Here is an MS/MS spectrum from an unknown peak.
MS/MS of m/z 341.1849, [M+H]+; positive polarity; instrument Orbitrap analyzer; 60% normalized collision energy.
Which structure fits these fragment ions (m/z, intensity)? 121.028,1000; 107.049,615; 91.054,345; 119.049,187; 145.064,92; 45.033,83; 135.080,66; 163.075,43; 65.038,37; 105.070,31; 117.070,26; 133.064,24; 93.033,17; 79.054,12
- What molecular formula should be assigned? C20H24N2O3
- Best-matching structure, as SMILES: CCCOc1ccccc1C(=O)N(CCC(N)=O)Cc1ccccc1
- What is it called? N-(3-amino-3-oxopropyl)-N-benzyl-2-propoxybenzamide
